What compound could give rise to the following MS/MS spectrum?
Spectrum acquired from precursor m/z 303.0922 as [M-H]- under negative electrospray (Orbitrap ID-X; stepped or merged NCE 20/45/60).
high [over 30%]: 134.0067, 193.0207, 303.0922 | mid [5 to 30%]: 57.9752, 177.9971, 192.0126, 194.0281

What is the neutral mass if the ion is [M-H]-? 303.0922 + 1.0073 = 304.0995 Da.
5 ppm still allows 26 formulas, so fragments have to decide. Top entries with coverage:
C8H15F3N4O5 +0.1 ppm, 95%
C14H16N4O2S +0.3 ppm, 100%
C9H19F3N4S2 -2.8 ppm, 61%
C11H17FN4O3S -3.5 ppm, 100%
Fragment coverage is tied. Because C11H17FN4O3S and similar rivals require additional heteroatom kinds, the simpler C14H16N4O2S is chosen (+0.3 ppm; RDBE 9).
Interpreting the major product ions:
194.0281 C9H8NO2S-, loss of C5H7N3
193.0207 C9H7NO2S-, loss of C5H8N3
192.0126 C9H6NO2S-, loss of C5H9N3
177.9971 C8H4NO2S-, loss of C6H11N3
134.0067 C7H4NS-, loss of C7H11N3O2
Structural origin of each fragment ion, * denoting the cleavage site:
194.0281 *Cc1cc2cc(C(=O)OC)[nH]c2s1
193.0207 *Cc1cc2cc(C(=O)OC)[nH]c2s1
192.0126 *Cc1cc2cc(C(=O)OC)[nH]c2s1
177.9971 *c1cc2cc(C(=O)OC)[nH]c2s1
Best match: COC(=O)c1cc2cc(CNCCn3ccnc3)sc2[nH]1 [C14H16N4O2S]
